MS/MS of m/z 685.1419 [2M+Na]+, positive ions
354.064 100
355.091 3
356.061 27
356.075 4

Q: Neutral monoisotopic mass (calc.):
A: 331.0757
Q: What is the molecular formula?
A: C13H18ClN3O3S
Q: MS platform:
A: Bruker timsTOF Pro 2
Q: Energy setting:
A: stepped 20/40/60 eV
Q: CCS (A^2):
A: 237.8
